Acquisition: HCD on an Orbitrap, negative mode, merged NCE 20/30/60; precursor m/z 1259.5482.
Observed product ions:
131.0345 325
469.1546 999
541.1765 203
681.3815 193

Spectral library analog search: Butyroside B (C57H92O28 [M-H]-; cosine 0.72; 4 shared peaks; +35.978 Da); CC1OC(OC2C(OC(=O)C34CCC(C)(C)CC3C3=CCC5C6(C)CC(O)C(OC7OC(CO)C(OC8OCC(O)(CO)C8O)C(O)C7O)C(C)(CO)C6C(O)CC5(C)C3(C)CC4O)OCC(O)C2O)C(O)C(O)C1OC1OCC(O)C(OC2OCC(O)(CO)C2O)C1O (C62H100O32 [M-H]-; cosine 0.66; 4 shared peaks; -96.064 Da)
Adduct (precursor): [M+Cl]-
What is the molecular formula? C57H92O28
What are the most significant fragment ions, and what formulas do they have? 541.1765 C21H33O16-, 469.1546 C18H29O14-, 131.0345 C5H7O4-
Which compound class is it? Terpene glycosides
Biosynthetic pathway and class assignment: Terpenoids; Triterpenoids; Oleanane triterpenoids
Structure, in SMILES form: CC1OC(OC2C(OC(=O)C34CCC(C)(C)CC3C3=CCC5C6(C)CC(O)C(OC7OC(CO)C(O)C(O)C7O)C(CO)(CO)C6CCC5(C)C3(C)CC4O)OCC(O)C2O)C(O)C(O)C1OC1OCC(O)C(OC2OCC(O)(CO)C2O)C1O
Compound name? Platycodin D
Known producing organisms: Platycodon grandiflorus
